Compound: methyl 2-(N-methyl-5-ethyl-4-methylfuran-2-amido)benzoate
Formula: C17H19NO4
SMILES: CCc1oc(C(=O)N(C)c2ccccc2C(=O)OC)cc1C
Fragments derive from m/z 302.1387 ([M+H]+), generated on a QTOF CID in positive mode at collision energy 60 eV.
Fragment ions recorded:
65.0388:39 66.0469:129 77.0388:202 79.0544:483 81.0702:495 94.0413:121 122.0365:123 137.0600:999
Ion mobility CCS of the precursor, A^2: 167.3
